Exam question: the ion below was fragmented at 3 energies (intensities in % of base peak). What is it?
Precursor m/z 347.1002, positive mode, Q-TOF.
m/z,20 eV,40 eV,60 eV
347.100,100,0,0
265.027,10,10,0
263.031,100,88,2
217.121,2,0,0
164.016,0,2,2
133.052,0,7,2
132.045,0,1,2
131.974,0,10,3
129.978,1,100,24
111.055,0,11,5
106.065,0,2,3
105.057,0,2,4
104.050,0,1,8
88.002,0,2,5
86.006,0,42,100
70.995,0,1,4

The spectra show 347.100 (C16H19N4OS2+) as the strongest signal at low energy, with 86.006 (C3H4NS+) taking its place at high energy.
1. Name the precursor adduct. [M+H]+
2. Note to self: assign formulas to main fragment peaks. 263.031 C12H11N2OS2+; 129.978 C4H4NS2+; 111.055 C5H7N2O+; 86.006 C3H4NS+
3. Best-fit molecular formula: C16H18N4OS2
4. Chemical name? 3-(2-cyanoethyl)-3-methyl-1-{2-methyl-4-[(4-methyl-1,3-thiazol-2-yl)sulfanyl]phenyl}urea
5. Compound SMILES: O=C(Nc1ccc(Sc2nc(C)cs2)cc1C)N(C)CCC#N
